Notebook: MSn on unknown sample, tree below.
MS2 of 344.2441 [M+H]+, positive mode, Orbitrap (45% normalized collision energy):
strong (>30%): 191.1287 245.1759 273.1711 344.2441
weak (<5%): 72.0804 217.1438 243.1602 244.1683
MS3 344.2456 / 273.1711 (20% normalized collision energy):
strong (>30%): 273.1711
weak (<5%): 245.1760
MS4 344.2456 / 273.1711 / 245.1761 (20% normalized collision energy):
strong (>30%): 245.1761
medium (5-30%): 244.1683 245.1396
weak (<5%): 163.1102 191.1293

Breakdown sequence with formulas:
C19H30N5O+, minus C4H9N gives C15H21N4O+, minus CO gives C14H21N4+
formula: C19H29N5O
smiles: O=C(C1CCN(c2cc(N3CCCCC3)ncn2)CC1)N1CCCC1
